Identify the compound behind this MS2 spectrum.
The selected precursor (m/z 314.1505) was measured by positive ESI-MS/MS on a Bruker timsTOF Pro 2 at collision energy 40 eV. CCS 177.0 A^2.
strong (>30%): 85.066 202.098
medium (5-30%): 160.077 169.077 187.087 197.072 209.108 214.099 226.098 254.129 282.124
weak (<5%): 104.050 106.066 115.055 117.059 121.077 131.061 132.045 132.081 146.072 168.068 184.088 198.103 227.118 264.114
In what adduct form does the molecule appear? [M+H]+
What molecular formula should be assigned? C17H19N3O3
Functional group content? lactam; methoxy; benzene ring
Please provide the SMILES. COC1(c2nc(-c3cccc(N4CCCC4=O)c3)no2)CCC1
